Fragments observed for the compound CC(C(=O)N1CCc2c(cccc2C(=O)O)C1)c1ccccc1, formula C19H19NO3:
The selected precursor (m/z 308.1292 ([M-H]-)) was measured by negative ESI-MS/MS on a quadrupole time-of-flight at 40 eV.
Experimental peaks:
moz 116.051 h 31; moz 117.058 h 56; moz 130.066 h 264; moz 132.082 h 999; moz 133.066 h 179
moz 264.140 h 29
